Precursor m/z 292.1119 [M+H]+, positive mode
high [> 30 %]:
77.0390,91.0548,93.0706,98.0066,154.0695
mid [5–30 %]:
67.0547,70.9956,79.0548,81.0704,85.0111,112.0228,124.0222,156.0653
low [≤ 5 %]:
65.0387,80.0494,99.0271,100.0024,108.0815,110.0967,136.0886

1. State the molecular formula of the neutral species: C14H17N3O2S
2. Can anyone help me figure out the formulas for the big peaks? 154.0695 C8H12NS+, 112.0228 C5H6NS+, 98.0066 C4H4NS+
3. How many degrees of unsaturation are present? 8
4. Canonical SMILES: O=c1sc2c(n1Cc1noc(C3CC3)n1)CCCCC2
5. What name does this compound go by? 3-[(5-cyclopropyl-1,2,4-oxadiazol-3-yl)methyl]-2H,3H,4H,5H,6H,7H,8H-cyclohepta[d][1,3]thiazol-2-one
6. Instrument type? Bruker timsTOF Pro 2
7. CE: 60 eV
8. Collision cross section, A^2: 165.4
